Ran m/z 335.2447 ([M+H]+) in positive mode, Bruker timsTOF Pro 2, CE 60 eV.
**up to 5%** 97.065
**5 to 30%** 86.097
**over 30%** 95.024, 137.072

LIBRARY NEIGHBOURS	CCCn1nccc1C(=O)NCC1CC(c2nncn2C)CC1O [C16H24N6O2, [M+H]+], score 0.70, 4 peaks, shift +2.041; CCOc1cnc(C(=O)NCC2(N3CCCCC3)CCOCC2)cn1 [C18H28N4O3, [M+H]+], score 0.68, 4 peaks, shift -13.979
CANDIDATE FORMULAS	C18H30N4O2 (+1.6 ppm), C16H35N2O3P (-3.3 ppm), C13H28F2N8 (-9.2 ppm), C18H35FO2S (+9.7 ppm); 14 CHNOPSFCl formulas within 10 ppm
FORMULA	C18H30N4O2
PRECURSOR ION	C18H31N4O2+
SMILES	CCCn1cc(C(=O)NCC2(N3CCCCC3)CCOCC2)cn1
